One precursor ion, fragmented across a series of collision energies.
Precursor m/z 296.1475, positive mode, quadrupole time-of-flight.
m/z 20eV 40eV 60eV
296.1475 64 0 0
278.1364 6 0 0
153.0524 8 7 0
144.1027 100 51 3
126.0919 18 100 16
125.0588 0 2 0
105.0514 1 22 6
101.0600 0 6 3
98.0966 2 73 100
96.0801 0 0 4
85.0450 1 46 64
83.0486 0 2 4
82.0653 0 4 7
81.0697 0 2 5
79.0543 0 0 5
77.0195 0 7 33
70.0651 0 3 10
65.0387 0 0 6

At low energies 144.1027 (C7H14NO2+) dominates the spectrum; 98.0966 (C6H12N+) does so at high energies.
What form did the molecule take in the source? [M+H]+
For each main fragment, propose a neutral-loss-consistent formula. 144.1027 C7H14NO2+, 126.0919 C7H12NO+, 105.0514 C5H7F2+, 98.0966 C6H12N+, 85.0450 C5H6F+, 77.0195 C3H3F2+
Which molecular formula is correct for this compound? C13H20F3NO3
Structure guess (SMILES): CC1C(C(=O)O)CCCN1C(=O)CC(C)(C)C(F)(F)F
